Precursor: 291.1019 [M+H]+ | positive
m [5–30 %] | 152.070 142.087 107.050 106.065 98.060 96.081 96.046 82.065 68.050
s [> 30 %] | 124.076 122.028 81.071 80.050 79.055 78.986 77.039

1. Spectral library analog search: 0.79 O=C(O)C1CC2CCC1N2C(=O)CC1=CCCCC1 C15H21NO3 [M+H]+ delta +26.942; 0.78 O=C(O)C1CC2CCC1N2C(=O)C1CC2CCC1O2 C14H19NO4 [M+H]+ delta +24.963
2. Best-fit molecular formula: C11H18N2O5S
3. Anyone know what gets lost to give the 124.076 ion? C4H9NO4S
4. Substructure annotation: carboxylic acid, amide, sulfonamide, pyrrolidine
5. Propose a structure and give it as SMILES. CN(CC(=O)N1C2CCC1C(C(=O)O)C2)S(C)(=O)=O
6. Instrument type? Bruker timsTOF Pro 2
7. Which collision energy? 60 eV
8. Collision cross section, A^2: 160.0
